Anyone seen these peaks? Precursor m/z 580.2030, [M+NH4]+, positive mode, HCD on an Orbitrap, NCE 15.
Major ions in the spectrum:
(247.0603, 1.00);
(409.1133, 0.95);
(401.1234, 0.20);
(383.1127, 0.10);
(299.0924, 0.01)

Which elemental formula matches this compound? C27H30O13. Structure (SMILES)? COc1cc(C2c3cc4c(c(OC5OC(CO)C(O)C(O)C5O)c3CC3COC(=O)C32)OCO4)cc(OC)c1O. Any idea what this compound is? alpha-peltatin-beta-D-glucoside. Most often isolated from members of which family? Berberidaceae.
